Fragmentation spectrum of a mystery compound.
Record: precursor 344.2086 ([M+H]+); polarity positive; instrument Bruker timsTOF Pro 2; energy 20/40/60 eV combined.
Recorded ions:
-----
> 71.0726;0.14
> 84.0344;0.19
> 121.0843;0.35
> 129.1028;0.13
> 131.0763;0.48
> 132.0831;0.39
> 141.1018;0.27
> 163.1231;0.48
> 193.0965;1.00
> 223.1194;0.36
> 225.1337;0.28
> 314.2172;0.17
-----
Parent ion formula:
C18H26N5O2+
Propose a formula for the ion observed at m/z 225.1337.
C10H17N4O2+
Molecular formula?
C18H25N5O2
Resolved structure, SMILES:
Cc1noc(C(NC(=O)N2CCN(C)c3ccccc3C2)C(C)C)n1
